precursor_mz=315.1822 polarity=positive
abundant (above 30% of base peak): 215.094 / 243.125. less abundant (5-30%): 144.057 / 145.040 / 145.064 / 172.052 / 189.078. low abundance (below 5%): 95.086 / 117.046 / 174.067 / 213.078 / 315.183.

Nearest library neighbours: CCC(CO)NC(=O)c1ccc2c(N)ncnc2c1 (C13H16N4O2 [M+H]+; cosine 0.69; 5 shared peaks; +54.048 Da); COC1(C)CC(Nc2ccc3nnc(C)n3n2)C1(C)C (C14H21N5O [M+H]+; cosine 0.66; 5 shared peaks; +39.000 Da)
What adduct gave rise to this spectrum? [M+H]+
Exact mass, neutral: 314.1743
What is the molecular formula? C17H22N4O2
Structure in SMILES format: COC1(C)CC(NC(=O)c2cccc(-n3cncn3)c2)C1(C)C
Instrument: Bruker timsTOF Pro 2
Which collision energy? 40 eV
Collision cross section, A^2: 192.9
